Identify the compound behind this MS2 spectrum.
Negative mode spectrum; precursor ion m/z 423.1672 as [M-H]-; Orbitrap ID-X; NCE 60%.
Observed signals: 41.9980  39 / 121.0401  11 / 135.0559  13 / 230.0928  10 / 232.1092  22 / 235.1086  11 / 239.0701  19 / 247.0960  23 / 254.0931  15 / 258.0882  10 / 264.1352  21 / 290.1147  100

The [M-H]- assignment implies a neutral mass of 423.1672 + 1.0073 = 424.1745 Da.
Exam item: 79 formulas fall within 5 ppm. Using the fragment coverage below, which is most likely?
C22H24N4O5 -0.5 ppm, 100%
C12H22F2N10O5 +0.5 ppm, 100%
C16H25N8O4P +2.0 ppm, 100%
Equal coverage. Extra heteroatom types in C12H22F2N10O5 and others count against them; C22H24N4O5 stands (-0.5 ppm, RDBE 13).
Subformula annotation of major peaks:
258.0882 C13H12N3O3-, loss of C9H11NO2
254.0931 C14H12N3O2-, loss of C8H11NO3
41.9980 CNO-, loss of C21H23N3O4; cyanate
Our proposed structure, C(=O)(c1cn(C)c2c(=O)n(Cc3ccccc3)c(=O)[nH]c12)N1CCC(C(=O)OC)CC1, matches the formula C22H24N4O5.
